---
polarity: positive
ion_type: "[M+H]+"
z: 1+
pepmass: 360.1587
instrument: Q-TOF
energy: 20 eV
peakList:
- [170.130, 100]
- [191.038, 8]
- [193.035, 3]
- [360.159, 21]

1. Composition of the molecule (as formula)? C18H22ClN5O
2. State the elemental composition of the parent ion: C18H23ClN5O+
3. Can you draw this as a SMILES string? O=C1NCCN1C1CCCN(Cc2c[nH]nc2-c2cccc(Cl)c2)C1
4. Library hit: 1-(1-{[3-(3-chlorophenyl)-1H-pyrazol-4-yl]methyl}piperidin-3-yl)imidazolidin-2-one
